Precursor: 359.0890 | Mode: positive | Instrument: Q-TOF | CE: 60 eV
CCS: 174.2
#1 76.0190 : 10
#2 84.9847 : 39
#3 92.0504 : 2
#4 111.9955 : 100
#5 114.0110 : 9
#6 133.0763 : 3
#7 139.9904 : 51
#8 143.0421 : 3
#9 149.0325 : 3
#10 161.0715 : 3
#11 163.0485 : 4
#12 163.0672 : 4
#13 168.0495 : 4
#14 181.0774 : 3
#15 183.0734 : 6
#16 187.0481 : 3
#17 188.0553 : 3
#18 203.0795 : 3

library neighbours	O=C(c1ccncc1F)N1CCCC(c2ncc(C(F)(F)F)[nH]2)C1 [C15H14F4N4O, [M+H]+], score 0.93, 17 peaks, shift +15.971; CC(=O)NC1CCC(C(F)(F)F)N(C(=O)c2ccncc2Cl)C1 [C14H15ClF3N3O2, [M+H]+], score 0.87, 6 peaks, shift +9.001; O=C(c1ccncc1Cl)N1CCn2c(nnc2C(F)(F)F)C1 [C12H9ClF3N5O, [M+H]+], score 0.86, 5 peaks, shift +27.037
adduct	[M+H]+
formula	C15H14ClF3N4O
smiles	FC(F)(F)c1cnc(C2CCCN(C(=O)c3ccncc3Cl)C2)[nH]1
